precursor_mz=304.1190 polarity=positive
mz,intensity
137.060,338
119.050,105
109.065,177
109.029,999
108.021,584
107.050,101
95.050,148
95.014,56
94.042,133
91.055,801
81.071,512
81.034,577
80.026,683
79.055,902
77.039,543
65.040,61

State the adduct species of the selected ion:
[M+H]+
Formula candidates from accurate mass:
C13H18FNO6 (-0.3 ppm), C17H13N5O (-0.9 ppm), C16H17NO5 (+3.5 ppm), C13H21NO5S (-7.7 ppm); 34 CHNOPSFCl formulas within 10 ppm
Assigned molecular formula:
C16H17NO5
Any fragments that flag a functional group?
77.039 = phenyl
Report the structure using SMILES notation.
c1(CCC)occc1C(=O)Nc1ccc(C(=O)O)cc1OC
Which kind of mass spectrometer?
Bruker timsTOF Pro 2
Energy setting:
60 eV
CCS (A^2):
172.8
